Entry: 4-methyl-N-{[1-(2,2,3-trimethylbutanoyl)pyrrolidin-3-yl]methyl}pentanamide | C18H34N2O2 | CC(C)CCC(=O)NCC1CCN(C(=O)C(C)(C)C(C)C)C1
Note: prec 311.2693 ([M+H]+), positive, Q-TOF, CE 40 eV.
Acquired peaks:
strong (>30%): 85.1014 [C6H13+]
medium (5-30%): 101.1077 [C5H13N2+] 84.0808 [C5H10N+] 199.1807 [C11H23N2O+] 181.1705 [C11H21N2+] 81.0702 [C6H9+] 112.1126 [C7H14N+]
